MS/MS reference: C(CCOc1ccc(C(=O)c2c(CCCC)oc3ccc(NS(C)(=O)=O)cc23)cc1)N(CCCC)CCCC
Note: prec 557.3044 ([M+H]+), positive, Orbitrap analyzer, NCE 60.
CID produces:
[44.049,38]
[58.065,779]
[86.096,57] [C5H12N+]
[100.112,1000] [C6H14N+]
[114.128,63] [C7H16N+]
[142.159,167] [C9H20N+]
